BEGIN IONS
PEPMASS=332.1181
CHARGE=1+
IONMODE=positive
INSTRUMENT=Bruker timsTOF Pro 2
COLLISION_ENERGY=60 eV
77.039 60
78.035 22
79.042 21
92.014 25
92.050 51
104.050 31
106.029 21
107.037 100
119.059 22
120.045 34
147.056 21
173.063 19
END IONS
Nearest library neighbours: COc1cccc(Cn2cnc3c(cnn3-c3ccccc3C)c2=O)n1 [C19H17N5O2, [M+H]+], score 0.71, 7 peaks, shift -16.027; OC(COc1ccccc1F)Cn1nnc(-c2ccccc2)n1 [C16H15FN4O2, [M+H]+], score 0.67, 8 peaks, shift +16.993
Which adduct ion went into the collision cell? [M+H]+
Monoisotopic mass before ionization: 331.1103
Possible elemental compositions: C15H17N5O2S (+1.6 ppm), C10H21NO11 (-1.9 ppm), C9H19F2N5O4S (-5.3 ppm), C22H18ClN (-5.9 ppm), C13H27Cl2NO2S (-9.5 ppm); 57 CHNOPSFCl formulas within 10 ppm
Determine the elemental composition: C15H17N5O2S
Fragmentation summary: 147.056 C8H7N2O+, 119.059 C7H7N2+
Notes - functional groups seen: amide; pyridine
Resolved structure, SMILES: CCCc1noc2nc(CC)cc(C(=O)N(C)c3nncs3)c12
